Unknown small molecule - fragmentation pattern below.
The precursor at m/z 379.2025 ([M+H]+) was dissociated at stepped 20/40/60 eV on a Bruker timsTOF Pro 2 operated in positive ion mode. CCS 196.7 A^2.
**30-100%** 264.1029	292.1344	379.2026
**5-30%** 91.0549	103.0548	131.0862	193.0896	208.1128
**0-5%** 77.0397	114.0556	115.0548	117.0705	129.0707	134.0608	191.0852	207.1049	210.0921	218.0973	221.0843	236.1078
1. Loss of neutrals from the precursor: C4H9NO (morpholine) to 292.1344
2. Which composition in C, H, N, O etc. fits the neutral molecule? C23H26N2O3
3. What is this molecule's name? N-[2-methyl-5-(morpholine-4-carbonyl)phenyl]-1-phenylcyclobutane-1-carboxamide
4. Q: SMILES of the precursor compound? Cc1ccc(C(=O)N2CCOCC2)cc1NC(=O)C1(c2ccccc2)CCC1
